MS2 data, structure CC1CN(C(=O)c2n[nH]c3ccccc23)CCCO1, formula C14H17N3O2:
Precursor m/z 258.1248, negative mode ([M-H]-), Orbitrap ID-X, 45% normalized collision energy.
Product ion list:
Dominant (30-100%) at m/z 117.045 [C7H5N2-].
Intermediate (5-30%) at m/z 41.998 [CNO-] / 44.014 [CH2NO-] / 157.076 / 200.082 [C11H10N3O-].
Minor (0-5%) at m/z 258.124 [C14H16N3O2-].
